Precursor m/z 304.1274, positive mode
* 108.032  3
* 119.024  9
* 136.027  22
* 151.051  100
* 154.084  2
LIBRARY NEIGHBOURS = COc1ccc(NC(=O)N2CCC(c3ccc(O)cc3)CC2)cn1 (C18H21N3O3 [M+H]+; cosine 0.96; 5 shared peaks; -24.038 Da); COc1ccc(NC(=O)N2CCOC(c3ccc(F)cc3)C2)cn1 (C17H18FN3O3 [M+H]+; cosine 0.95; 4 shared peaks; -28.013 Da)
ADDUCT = [M+H]+
CANDIDATE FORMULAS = C8H22FN5O2S2 (+0.8 ppm), C13H16F3N3O2 (+2.2 ppm), C15H23ClFNS (-7.4 ppm); 32 CHNOPSFCl formulas within 10 ppm
FORMULA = C13H16F3N3O2
SMILES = COc1ccc(NC(=O)N2CCCC(C(F)(F)F)C2)cn1
NAME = N-(6-methoxypyridin-3-yl)-3-(trifluoromethyl)piperidine-1-carboxamide
INSTRUMENT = Bruker timsTOF Pro 2
COLLISION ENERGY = 40 eV
CCS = 165.4
